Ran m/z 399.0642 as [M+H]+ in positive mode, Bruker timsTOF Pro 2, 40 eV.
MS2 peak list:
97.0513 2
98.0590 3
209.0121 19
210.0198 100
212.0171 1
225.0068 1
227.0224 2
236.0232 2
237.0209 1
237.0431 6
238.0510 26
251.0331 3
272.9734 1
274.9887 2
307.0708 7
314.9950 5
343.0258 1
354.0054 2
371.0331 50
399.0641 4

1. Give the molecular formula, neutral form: C14H15ClN6O4S
2. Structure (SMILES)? CCOC(=O)c1c(Cl)c2ncc(S(=O)(=O)Nc3ncnn3C)cc2n1C
